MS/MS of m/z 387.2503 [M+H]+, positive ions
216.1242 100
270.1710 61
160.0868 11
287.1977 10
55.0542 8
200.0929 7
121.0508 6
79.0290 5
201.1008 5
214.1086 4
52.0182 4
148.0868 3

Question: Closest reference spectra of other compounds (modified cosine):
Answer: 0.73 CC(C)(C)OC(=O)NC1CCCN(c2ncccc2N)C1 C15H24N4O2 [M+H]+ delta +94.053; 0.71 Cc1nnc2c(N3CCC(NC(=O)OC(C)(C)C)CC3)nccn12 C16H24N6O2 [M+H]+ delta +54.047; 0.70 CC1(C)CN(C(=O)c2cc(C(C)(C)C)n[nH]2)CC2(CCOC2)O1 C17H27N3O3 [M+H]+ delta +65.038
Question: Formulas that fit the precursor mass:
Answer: C20H30N6O2 (0.0 ppm), C17H34ClF3N4 (+1.6 ppm), C15H30F4N6O (+3.4 ppm), C18H35N4O3P (-4.3 ppm); 20 CHNOPSFCl formulas within 5 ppm
Question: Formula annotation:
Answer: C20H30N6O2
Question: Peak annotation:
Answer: 287.1977 C15H23N6+; 270.1710 C15H20N5+; 216.1242 C11H14N5+; 201.1008 C10H11N5+; 200.0929 C10H10N5+; 160.0868 C9H10N3+; 79.0290 C4H3N2+; 55.0542 C4H7+
Question: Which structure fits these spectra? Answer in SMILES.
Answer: C1CC(NC(=O)OC(C)(C)C)CCN1c1nccnc1-n1nc(C)c(C)c1C
Question: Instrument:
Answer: Orbitrap ID-X, MSn scans merged into one pseudo-MS2
Question: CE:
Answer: stepped or merged NCE 20/30/40/60
